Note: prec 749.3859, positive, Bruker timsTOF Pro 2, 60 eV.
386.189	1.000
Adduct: [2M+Na]+
Formula: C19H29N3O2S
Smiles: O=C(CN1CCCCCC1=O)NCCc1nc(C2CCCCC2)cs1
Name: N-[2-(4-cyclohexyl-1,3-thiazol-2-yl)ethyl]-2-(2-oxoazepan-1-yl)acetamide
